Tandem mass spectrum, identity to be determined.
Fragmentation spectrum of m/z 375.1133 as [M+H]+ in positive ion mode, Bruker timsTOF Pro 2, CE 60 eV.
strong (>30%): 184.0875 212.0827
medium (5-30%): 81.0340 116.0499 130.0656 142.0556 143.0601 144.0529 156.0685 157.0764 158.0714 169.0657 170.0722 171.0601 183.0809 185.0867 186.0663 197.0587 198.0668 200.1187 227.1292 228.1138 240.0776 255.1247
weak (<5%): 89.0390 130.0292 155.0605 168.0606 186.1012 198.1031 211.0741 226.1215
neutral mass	374.1049
precursor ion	C17H19N4O4S+
fragments	255.1247 C14H15N4O+; 212.0827 C12H10N3O+; 184.0875 C11H10N3+
formula	C17H18N4O4S
rdbe	11
groups	amide, sulfone, pyridine, furan, pyrazole
smiles	Cc1nn(C)c2nc(-c3ccco3)cc(C(=O)NC3CCS(=O)(=O)C3)c12
